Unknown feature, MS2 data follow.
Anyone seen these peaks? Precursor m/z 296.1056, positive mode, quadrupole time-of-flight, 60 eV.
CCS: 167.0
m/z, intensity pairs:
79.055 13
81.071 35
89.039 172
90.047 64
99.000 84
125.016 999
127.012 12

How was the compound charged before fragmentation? [M+H]+. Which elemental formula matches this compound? C15H18ClNO3. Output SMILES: O=C(O)C1CCCC(C(=O)NCc2ccccc2Cl)C1.
